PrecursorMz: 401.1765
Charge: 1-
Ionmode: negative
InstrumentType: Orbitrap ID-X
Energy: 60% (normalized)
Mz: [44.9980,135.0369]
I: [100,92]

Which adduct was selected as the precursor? [M+Cl]-. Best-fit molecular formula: C18H27FN4O3. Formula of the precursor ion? C18H27ClFN4O3-. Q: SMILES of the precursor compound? CC(=O)N1CCCN(c2ccc(F)cc2NC(=O)NC(C)(C)CO)CC1.
